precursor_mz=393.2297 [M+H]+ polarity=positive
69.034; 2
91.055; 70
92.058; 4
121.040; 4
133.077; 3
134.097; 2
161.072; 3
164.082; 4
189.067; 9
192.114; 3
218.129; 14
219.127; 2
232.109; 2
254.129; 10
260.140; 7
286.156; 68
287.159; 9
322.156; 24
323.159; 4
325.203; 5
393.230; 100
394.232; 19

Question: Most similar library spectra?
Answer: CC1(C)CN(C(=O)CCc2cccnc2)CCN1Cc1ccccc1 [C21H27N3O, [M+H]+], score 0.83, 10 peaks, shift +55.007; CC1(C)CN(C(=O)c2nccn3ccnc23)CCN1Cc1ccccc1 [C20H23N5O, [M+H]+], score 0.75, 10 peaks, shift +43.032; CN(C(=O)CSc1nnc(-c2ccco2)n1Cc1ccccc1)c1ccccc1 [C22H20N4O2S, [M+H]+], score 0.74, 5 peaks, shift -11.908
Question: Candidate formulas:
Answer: C12H31ClF2N8O2 (-0.6 ppm), C23H28N4O2 (+3.1 ppm), C19H33FO7 (+3.5 ppm), C22H32O6 (+6.5 ppm); 55 CHNOPSFCl formulas within 10 ppm
Question: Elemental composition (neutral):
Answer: C23H28N4O2
Question: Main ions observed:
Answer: 322.156 C19H20N3O2+, 286.156 C16H20N3O2+, 254.129 C15H16N3O+, 218.129 C12H16N3O+, 91.055 C7H7+
Question: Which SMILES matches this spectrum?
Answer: CC1(C)CN(C(=O)c2ccnc(NC(=O)C3CC3)c2)CCN1Cc1ccccc1
Question: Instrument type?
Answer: Bruker timsTOF Pro 2
Question: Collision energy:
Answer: stepped 20/40/60 eV
Question: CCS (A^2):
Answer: 199.2
